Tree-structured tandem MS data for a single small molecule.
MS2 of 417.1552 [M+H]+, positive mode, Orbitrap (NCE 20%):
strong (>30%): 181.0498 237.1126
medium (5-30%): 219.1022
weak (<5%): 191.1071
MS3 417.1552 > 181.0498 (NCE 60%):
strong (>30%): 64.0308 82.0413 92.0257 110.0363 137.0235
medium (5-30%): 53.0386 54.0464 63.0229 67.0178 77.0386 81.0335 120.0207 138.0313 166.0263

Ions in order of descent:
C22H25O8+ -(C13H16O4)-> C9H9O4+
Question: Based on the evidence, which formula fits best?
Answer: C22H24O8
Question: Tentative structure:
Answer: CC=CC1=CC2=C(CO1)C(=O)C(C)(O)C(OC(=O)c1c(O)cc(OC)c(O)c1C)C2
